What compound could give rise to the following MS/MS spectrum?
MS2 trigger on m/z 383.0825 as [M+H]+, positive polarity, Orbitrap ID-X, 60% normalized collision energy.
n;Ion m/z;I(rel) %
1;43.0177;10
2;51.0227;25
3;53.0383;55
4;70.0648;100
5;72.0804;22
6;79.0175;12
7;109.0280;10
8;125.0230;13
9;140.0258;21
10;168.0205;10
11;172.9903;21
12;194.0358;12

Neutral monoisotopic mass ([M+H]+): 383.0825 - 1.0073 = 382.0752 Da
98 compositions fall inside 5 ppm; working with C17H19ClN2O4S (-0.5 ppm; RDBE 9).
Fragment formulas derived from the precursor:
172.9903 C6H5O4S+, loss of C11H15ClN2
72.0804 C4H10N+, loss of C13H10ClNO4S
70.0648 C4H8N+, loss of C13H12ClNO4S; pyrrolinium (proline/pyrrolidine immonium)
53.0383 C4H5+, loss of C13H15ClN2O4S
51.0227 C4H3+, loss of C13H17ClN2O4S
Solution: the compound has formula C17H19ClN2O4S and SMILES Cc1ccc(Cl)cc1NC(=O)c1cc(S(=O)(=O)N2CCCC2)c(C)o1.
